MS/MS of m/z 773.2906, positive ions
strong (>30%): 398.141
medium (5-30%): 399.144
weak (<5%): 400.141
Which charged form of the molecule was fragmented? [2M+Na]+
Neutral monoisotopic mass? 375.1504
Formula: C20H25NO4S
Instrument: Bruker timsTOF Pro 2
Collision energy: 20 eV
CCS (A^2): 263.8
